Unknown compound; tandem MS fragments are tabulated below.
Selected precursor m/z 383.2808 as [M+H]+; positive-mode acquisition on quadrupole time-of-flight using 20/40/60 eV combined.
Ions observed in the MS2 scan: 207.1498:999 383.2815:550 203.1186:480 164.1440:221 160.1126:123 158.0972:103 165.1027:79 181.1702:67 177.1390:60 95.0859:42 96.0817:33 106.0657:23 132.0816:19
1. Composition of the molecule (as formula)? C23H34N4O
2. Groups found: tertiary amine; aniline nitrogen; urea; benzene ring; piperidine; pyrrolidine
3. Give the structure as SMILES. C(=O)(NCC1CCN(c2ccccc2)C1)NC1C2CCCC1CN(C1CC1)C2
